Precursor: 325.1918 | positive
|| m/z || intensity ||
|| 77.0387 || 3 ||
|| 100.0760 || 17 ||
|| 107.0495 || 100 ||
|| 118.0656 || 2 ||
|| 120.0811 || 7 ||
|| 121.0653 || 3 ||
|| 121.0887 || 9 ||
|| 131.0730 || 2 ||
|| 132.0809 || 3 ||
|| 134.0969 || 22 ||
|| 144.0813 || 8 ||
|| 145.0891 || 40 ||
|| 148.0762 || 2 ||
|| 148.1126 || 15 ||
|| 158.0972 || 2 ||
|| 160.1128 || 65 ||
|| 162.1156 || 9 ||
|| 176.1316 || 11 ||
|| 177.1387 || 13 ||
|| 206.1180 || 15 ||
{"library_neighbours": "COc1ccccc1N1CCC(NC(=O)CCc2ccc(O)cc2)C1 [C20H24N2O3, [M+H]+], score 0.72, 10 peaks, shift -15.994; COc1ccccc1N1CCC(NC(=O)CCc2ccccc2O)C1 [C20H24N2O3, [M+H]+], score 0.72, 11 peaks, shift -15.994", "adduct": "[M+H]+", "formula": "C20H24N2O2", "fragments": "206.1180 C12H16NO2+, 177.1387 C11H17N2+, 160.1128 C11H14N+, 148.1126 C10H14N+, 145.0891 C10H11N+, 134.0969 C9H12N+, 107.0495 C7H7O+, 100.0760 C5H10NO+", "diagnostic_ions": "107.0495 = hydroxybenzyl", "groups": "amide, phenol, aniline nitrogen, benzene ring", "smiles": "CC1CN(C)c2ccccc2CN1C(=O)CCc1ccc(O)cc1", "instrument": "Bruker timsTOF Pro 2", "collision_energy": "40 eV", "ccs": "168.6"}
